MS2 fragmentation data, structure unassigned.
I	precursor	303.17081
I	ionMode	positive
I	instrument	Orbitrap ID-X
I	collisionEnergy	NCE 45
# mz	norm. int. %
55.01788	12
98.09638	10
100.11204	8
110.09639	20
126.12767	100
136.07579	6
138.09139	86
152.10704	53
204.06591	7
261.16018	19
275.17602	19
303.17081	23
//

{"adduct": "[M+H]+", "formula": "C17H22N2O3", "smiles": "COc1ccc(N2C(=O)CC(N3CCC(C)CC3)C2=O)cc1"}
